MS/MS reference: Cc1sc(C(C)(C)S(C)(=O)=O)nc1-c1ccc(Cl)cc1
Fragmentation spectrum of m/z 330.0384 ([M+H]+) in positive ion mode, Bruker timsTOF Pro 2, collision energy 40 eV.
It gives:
Peak m/z  Relative intensity  annotation
147.027  4
148.035  15
149.016  3
183.004  4
236.031  30  C12H11ClNS+
250.046  100  C13H13ClNS+
252.050  5  C12H14NOS2+
Ion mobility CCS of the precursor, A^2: 173.5
